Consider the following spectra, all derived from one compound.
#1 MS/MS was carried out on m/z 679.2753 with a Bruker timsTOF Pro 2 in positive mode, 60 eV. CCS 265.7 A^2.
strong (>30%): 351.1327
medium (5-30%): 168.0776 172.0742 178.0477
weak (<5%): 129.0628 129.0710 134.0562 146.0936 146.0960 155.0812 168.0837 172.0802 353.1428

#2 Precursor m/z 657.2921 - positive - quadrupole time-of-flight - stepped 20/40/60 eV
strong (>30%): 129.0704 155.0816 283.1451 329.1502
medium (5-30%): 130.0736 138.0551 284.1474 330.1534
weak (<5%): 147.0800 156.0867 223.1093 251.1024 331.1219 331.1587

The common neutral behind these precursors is 328.1430 from 679.2753 as [2M+Na]+; 328.1424 from 657.2921 as [2M+H]+.
Q: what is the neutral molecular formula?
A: C18H20N2O4
Q: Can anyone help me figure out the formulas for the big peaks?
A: from the [2M+Na]+ precursor, 351.1327 C18H20N2NaO4+; 172.0742 C9H11NNaO+; 168.0776 C10H11NNa+; 155.0812 C7H11N2O2+
Q: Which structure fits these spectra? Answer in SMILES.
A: CC(C)c1cc(C(=O)N2C(C(=O)O)CCC2c2ccccc2)no1
Q: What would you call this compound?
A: (5S)-5-phenyl-1-[5-(propan-2-yl)-1,2-oxazole-3-carbonyl]pyrrolidine-2-carboxylic acid
